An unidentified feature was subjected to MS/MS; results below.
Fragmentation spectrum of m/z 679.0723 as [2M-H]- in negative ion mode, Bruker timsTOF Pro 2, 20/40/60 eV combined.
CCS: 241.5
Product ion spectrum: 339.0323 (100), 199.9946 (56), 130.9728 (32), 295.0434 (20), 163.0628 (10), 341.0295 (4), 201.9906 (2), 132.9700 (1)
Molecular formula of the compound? C13H13ClN4O3S. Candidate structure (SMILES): Cc1csc(C(=O)N2Cc3nnc(C)n3CC2C(=O)O)c1Cl.
